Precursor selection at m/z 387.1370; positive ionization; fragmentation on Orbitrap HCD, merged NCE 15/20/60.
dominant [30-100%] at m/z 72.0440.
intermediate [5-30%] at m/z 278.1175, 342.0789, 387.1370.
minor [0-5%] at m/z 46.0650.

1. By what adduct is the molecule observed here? [M+H]+
2. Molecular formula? C20H22N2O4S
3. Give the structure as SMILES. CN(C)C(=O)C1c2ccccc2-c2ccccc2C(C(=O)N(C)C)S1(=O)=O
